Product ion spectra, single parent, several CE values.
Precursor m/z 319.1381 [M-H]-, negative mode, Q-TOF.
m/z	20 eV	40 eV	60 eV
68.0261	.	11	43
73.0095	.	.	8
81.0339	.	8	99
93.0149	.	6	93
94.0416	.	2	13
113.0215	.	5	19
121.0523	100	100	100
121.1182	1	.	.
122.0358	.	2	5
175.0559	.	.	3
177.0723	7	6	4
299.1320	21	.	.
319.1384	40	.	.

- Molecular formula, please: C16H18F2N4O
- Deduced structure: O=C(CCc1nnc[nH]1)NC1(c2ccc(F)cc2F)CCCC1
